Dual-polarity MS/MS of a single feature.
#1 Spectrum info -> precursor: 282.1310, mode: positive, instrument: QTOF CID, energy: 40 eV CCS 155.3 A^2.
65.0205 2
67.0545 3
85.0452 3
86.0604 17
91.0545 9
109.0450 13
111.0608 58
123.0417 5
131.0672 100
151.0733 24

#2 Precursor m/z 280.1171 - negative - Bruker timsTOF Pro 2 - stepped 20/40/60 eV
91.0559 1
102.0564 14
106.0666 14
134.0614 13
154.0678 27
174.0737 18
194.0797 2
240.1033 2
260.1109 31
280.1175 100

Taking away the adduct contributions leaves 281.1237 from 282.1310 as [M+H]+, 281.1244 from 280.1171 as [M-H]-.
Formula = C12H18F3NO3
Fragments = from the [M+H]+ precursor, 151.0733 C7H10F3+; 131.0672 C7H9F2+; 111.0608 C7H8F+; 109.0450 C7H6F+; 86.0604 C4H8NO+
Smiles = CC(CNC(=O)C1CCCCC1C(F)(F)F)C(=O)O
Name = 2-methyl-3-{[2-(trifluoromethyl)cyclohexyl]formamido}propanoic acid
